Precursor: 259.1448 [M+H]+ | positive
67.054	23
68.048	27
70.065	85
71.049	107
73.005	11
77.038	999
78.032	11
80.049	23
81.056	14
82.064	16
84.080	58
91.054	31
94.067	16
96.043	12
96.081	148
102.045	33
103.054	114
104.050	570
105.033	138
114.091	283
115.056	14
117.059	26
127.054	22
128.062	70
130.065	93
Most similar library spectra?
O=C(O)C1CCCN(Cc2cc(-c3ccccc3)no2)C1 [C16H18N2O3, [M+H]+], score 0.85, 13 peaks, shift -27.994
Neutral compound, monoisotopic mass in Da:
258.1368
Formulas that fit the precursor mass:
C7H20ClFN6O (+1.6 ppm), C15H18N2O2 (+2.7 ppm), C13H23O3P (-3.7 ppm), C12H22ClF3 (+5.1 ppm); 13 CHNOPSFCl formulas within 10 ppm
MolecularFormula:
C15H18N2O2
Substructure-indicative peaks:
84.080 = tetrahydropyridinium (piperidine type); 77.038 = phenyl
Connectivity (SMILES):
OC1CCN(Cc2cc(-c3ccccc3)no2)CC1
Instrument:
Bruker timsTOF Pro 2
Which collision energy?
60 eV
Collision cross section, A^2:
166.7
